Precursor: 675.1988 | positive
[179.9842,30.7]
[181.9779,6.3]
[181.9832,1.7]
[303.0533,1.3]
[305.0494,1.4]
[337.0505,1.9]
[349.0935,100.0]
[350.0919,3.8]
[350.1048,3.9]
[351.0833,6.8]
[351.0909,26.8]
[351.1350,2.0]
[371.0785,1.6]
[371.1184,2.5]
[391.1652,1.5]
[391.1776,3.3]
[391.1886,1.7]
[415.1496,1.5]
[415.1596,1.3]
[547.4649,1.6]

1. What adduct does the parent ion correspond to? [2M+Na]+
2. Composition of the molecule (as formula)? C15H19ClN2O4
3. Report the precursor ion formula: C30H38Cl2N4NaO8+
4. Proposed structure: CCOC1CC(NC(=O)c2ccc(Cl)cn2)(C(=O)O)C1(C)C
5. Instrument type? Bruker timsTOF Pro 2
6. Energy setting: 40 eV
7. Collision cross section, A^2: 266.5
